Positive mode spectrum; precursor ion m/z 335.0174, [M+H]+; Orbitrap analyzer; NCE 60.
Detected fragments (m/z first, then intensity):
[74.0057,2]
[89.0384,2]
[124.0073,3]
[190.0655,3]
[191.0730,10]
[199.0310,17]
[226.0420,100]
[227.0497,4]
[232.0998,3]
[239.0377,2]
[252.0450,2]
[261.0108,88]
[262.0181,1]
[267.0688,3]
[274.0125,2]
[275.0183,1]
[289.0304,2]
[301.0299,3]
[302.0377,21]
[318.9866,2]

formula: C16H12Cl2N2S
precursor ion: C16H13Cl2N2S+
fragments: 261.0108 C14H9Cl2N+; 227.0497 C14H10ClN+; 226.0420 C14H9ClN+; 191.0730 C14H9N+; 190.0655 C14H8N+
smiles: CN1C(=S)CN=C(c2ccccc2Cl)c2cc(Cl)ccc21
